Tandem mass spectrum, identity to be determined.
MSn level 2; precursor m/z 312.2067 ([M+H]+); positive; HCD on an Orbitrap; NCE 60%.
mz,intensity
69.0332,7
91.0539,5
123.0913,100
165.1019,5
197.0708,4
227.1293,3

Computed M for [M+H]+: 312.2067 - 1.0073 = 311.1994
Candidates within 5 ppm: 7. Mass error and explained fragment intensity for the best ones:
C9H23F2N9O +0.2 ppm, 11%
C19H25N3O -1.1 ppm, 100%
C12H22FN9 +3.9 ppm, 87%
C16H26FN3O2 -4.8 ppm, 94%
On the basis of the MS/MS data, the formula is C19H25N3O (-1.1 ppm; 9 rings and double bonds).
Here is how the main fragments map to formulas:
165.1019 C9H13N2O+, loss of C10H13N
123.0913 C7H11N2+, loss of C12H15NO
91.0539 C7H7+, loss of C12H19N3O; benzyl/tropylium
69.0332 C4H5O+, loss of C15H21N3
Final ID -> Cc1n[nH]c(C)c1C(C)CC(=O)N1CC(C)C1c1ccccc1 | C19H25N3O
